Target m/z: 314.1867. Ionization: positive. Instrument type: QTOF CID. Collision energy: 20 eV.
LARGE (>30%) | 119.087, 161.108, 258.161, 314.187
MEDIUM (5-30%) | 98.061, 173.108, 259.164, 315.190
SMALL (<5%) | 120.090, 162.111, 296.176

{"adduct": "[M+H-H2O]+", "formula": "C18H25N3O3", "precursor_ion": "C18H24N3O2+", "fragments": "258.161 C15H20N3O+, 161.108 C10H13N2+, 119.087 C9H11+", "name": "2-{ethyl[3-(1,2,3,4-tetrahydroisoquinoline-3-amido)cyclobutyl]amino}acetic acid", "smiles": "CCN(CC(=O)O)C1CC(NC(=O)C2Cc3ccccc3CN2)C1"}
